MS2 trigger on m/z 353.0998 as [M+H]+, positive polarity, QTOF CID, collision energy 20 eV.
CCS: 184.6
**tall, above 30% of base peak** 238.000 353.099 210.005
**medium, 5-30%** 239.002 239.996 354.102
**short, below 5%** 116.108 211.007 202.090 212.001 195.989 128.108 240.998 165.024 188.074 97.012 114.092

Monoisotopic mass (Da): 352.0915
Precursor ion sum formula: C16H21N2O3S2+
Determine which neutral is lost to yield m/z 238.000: C6H13NO
Deduce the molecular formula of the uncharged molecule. C16H20N2O3S2
Degree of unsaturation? 8
Predicted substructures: amide; thioether; morpholine; thiophene
Enter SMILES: CC1CN(C(=O)CSCc2cc(-c3cccs3)on2)CC(C)O1
Which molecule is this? 1-(2,6-dimethylmorpholin-4-yl)-2-({[5-(thiophen-2-yl)-1,2-oxazol-3-yl]methyl}sulfanyl)ethan-1-one
